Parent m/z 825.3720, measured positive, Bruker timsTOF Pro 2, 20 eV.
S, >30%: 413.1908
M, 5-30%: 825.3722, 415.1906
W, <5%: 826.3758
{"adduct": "[2M+H]+", "formula": "C23H28N2O3S"}
